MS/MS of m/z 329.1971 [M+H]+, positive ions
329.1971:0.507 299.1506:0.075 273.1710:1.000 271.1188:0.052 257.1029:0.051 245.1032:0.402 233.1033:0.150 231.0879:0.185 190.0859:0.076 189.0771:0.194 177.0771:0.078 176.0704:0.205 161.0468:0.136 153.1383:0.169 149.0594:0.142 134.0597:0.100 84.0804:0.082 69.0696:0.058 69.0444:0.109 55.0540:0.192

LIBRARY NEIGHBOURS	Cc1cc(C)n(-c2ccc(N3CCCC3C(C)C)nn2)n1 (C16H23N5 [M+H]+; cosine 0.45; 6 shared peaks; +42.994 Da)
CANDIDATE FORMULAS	C18H24N4O2 (-0.3 ppm), C15H28ClF3N2 (+1.6 ppm), C13H27F3N4S (-3.1 ppm), C12H30Cl2N6 (-3.3 ppm), C15H30F2O3S (+4.4 ppm); 16 CHNOPSFCl formulas within 5 ppm
FORMULA	C18H24N4O2
FRAGMENTS	273.1710 C15H21N4O+, 245.1032 C12H13N4O2+, 233.1033 C11H13N4O2+, 231.0879 C11H11N4O2+, 189.0771 C9H9N4O+, 177.0771 C8H9N4O+, 84.0804 C5H10N+, 55.0540 C4H7+
SMILES	C1C(C)C(C)CCN1c1nnc(-c2ccc3c(c2)OCCO3)n1C
INSTRUMENT	Orbitrap ID-X
COLLISION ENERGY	60% (normalized)
